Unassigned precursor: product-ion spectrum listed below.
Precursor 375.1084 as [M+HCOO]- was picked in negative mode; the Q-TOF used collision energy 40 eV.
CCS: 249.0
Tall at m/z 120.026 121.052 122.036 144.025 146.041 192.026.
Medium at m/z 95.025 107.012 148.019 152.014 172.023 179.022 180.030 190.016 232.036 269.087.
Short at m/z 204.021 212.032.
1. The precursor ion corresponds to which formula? C15H15F4N4O3-
2. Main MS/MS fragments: 146.041 C9H5FN-, 144.025 C9H3FN-, 122.036 C5H4N3O-, 121.052 C5H5N4-, 120.026 C7H3FN-, 95.025 C4H3N2O-
3. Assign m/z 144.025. C9H3FN-
4. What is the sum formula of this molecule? C14H14F4N4O
5. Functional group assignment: urea, benzene ring, pyrazole, trifluoromethyl, aryl fluoride
6. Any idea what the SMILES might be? Cn1cc(NC(=O)NC(CC(F)(F)F)c2ccc(F)cc2)cn1
